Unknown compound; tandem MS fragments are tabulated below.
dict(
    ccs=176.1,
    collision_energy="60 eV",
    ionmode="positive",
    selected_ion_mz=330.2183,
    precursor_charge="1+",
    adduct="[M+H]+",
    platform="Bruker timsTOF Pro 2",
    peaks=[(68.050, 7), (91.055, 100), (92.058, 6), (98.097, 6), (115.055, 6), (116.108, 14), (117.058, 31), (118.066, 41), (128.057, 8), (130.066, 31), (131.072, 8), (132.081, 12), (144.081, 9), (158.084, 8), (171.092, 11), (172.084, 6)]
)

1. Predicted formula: C19H27N3O2
2. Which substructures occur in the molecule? alcohol; tertiary amine; aniline nitrogen; benzene ring; piperidine
3. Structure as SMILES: C(Nc1ccccc1CN1CCC(CO)CC1)c1c(C)noc1C
